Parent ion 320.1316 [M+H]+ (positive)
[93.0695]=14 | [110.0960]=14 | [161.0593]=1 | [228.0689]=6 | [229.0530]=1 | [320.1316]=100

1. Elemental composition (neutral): C17H21NO3S
2. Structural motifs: amide; sulfone; benzene ring; pyrrolidine
3. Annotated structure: CS(=O)(=O)c1ccc(CCC(=O)N2C3C=CCC2CC3)cc1
4. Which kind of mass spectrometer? Orbitrap ID-X
5. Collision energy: NCE 20%
